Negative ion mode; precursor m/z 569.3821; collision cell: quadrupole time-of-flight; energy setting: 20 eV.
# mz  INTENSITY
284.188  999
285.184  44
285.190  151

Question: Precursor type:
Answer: [2M-H]-
Question: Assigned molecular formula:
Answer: C15H27NO4
